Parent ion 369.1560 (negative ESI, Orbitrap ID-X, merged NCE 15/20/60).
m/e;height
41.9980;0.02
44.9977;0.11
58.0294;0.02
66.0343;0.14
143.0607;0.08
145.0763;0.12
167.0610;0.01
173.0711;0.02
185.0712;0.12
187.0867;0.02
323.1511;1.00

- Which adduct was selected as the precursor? [M+HCOO]-
- State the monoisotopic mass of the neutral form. 324.1586
- What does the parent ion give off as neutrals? CH2O2 (formic acid from the adduct) to 323.1511
- Which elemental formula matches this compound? C18H20N4O2
- Substructures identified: amide, benzene ring, indole
- In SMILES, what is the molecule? c1(NC(C)=O)cccc2c1ccn2CC(=O)NCCn1cccc1
